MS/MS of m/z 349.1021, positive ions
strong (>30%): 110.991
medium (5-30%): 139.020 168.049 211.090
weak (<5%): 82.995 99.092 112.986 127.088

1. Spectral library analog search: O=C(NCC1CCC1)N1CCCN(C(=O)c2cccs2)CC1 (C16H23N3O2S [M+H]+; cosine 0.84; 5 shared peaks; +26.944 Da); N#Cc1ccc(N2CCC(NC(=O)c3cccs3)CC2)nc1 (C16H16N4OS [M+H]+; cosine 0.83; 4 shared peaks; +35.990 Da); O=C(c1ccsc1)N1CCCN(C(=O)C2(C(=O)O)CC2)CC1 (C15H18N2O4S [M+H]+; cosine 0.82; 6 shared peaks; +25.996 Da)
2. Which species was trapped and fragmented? [M+H]+
3. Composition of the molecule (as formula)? C17H17FN2O3S
4. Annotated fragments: 211.090 C10H15N2OS+; 139.020 C7H4FO2+; 127.088 C6H11N2O+
5. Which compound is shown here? 3-fluoro-2-[4-(thiophene-2-carbonyl)-1,4-diazepane-1-carbonyl]phenol
6. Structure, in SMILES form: O=C(c1cccs1)N1CCCN(C(=O)c2c(O)cccc2F)CC1
7. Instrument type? Bruker timsTOF Pro 2
8. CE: 40 eV
9. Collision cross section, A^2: 170.5
